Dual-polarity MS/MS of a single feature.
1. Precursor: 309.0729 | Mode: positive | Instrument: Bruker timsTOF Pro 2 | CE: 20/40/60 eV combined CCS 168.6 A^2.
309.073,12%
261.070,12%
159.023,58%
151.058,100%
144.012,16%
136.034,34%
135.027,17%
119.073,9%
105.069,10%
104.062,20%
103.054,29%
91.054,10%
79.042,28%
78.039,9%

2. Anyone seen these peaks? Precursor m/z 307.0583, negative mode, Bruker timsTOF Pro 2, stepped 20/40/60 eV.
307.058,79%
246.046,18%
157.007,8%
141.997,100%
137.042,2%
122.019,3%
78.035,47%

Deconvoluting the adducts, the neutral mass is 308.0656 from 309.0729 as [M+H]+; 308.0656 from 307.0583 as [M-H]-.
What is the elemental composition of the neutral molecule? C14H16N2O2S2. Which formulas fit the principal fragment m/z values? from the [M+H]+ precursor, 151.058 C9H11S+; 136.034 C8H8S+; 104.062 C8H8+; 103.054 C8H7+; 79.042 C5H5N+. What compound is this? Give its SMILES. CSCC(NS(=O)(=O)c1cccnc1)c1ccccc1. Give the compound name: N-[2-(methylsulfanyl)-1-phenylethyl]pyridine-3-sulfonamide.
